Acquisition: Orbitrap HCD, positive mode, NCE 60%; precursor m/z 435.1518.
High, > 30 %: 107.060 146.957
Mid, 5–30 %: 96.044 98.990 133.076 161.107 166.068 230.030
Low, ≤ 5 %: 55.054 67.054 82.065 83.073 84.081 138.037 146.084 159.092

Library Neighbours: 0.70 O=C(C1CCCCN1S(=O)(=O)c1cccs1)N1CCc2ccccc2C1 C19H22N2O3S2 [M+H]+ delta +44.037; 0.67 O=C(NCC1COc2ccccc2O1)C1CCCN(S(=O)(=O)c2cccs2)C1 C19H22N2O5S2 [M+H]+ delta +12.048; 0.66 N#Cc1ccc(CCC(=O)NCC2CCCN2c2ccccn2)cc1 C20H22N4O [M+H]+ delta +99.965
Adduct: [M+H]+
Neutral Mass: 434.1446
Candidate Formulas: C20H26N4O3S2 (-0.3 ppm), C24H25ClF2O3 (-3.5 ppm), C16H25F2N6O2PS (-4.6 ppm); 113 CHNOPSFCl formulas within 5 ppm
Formula: C20H26N4O3S2
Fragments: 230.030 C9H12NO2S2+, 161.107 C10H13N2+, 146.957 C4H3O2S2+, 133.076 C8H9N2+, 107.060 C6H7N2+, 96.044 C5H6NO+, 84.081 C5H10N+
Smiles: C1(C(=O)NC2CCN(c3ccccn3)CC2)CCCCN1S(=O)(=O)c1cccs1
